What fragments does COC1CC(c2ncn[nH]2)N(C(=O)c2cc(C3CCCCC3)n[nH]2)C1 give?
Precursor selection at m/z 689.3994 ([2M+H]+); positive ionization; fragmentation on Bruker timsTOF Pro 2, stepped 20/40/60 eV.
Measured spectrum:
345.2039: 100 C17H25N6O2+ / 276.1703: 3 C15H22N3O2+ / 250.1561: 8 C13H20N3O2+ / 177.1027: 13 C10H13N2O+ / 169.1093: 8 C7H13N4O+
CCS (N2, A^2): 270.6
